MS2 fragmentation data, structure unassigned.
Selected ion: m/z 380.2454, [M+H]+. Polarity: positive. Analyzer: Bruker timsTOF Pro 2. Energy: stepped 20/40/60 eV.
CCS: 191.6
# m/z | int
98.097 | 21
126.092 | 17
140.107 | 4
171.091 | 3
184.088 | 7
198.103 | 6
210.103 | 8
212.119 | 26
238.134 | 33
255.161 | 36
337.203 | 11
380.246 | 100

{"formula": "C22H29N5O", "smiles": "C1CNC(C)C(C(=O)N2CCCN(c3ccc(-c4ccccc4)nn3)CC2)C1"}
